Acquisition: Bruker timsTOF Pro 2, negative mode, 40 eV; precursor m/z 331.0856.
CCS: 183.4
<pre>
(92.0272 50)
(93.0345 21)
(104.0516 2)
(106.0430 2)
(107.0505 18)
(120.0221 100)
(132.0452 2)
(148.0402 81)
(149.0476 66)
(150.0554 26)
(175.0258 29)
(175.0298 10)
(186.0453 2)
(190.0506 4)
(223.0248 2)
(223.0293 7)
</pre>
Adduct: [M-H]-
Formula: C17H17ClN2O3
Precursor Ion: C17H16ClN2O3-
Fragments: 150.0554 C8H8NO2-; 148.0402 C8H6NO2-; 93.0345 C6H5O-
Smiles: COc1ccc(C(=O)NCC(=O)NCc2cccc(Cl)c2)cc1
Name: N-[(3-chlorophenyl)methyl]-2-[(4-methoxyphenyl)formamido]acetamide
